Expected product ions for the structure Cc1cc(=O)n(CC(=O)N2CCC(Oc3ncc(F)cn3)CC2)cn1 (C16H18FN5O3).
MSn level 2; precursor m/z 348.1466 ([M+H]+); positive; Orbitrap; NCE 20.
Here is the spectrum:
84.0808:0.23 "C5H10N+"
115.0303:0.02 "C4H4FN2O+"
151.0503:1.00 "C7H7N2O2+"
198.1040:0.20 "C9H13FN3O+"
234.1242:0.05 "C12H16N3O2+"
348.1445:0.03
